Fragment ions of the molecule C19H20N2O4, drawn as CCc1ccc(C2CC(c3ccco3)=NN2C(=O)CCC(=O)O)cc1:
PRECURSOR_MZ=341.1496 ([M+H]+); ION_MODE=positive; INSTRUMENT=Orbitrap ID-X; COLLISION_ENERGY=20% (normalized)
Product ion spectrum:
[173.1071,100] <C11H13N2+>
[224.1070,9] <C15H14NO+>
[241.1335,18] <C15H17N2O+>
[323.1388,42] <C19H19N2O3+>
[341.1480,8] <C19H21N2O4+>
